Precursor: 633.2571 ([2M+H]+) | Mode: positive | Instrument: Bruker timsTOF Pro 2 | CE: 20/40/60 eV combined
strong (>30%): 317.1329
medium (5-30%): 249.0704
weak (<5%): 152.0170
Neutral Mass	316.1245
Formula	C17H20N2O2S
Smiles	CC(C1CC1)N(C(=O)Cn1ccc(=O)c2sccc21)C1CC1
